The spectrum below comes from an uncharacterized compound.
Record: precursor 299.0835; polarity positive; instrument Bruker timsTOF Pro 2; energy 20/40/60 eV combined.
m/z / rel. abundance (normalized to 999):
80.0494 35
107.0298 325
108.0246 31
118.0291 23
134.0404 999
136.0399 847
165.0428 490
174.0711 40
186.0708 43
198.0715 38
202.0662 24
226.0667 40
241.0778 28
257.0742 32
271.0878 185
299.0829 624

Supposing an [M+H]+ ion, M works out to 299.0835 - 1.0073 = 298.0762 Da.
My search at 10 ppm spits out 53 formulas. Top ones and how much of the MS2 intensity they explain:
C13H12F2N2O4 -1.0 ppm, 99%
C16H11FN2O3 +2.9 ppm, 100%
C10H12FN6O2P +6.3 ppm, 100%
Result: C16H11FN2O3 (+2.9 ppm, RDBE 12). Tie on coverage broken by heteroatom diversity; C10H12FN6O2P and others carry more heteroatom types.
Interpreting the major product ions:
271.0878 C15H12FN2O2+, loss of carbon monoxide (CO)
257.0742 C14H10FN2O2+, loss of C2H2O
226.0667 C14H9FNO+, loss of C2H3NO2
198.0715 C13H9FN+, loss of C3H3NO3
186.0708 C12H9FN+, loss of C4H3NO3
134.0404 C8H5FN+, loss of C8H7NO3
107.0298 C7H4F+, loss of C9H8N2O3
80.0494 C5H6N+, loss of C11H6FNO3
Rough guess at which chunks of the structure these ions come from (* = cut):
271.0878 *COc1cccc(OCc2cc(F)ccc2C#N)c1N*
257.0742 *Nc1c(O*)cccc1OCc1cc(F)ccc1C#N
226.0667 *c1cccc(OCc2cc(F)ccc2C#N)c1*
134.0404 *Cc1cc(F)ccc1C#N
With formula C16H11FN2O3, the structure that explains the spectrum is N#Cc1ccc(F)cc1COc1cccc2c1NC(=O)CO2.
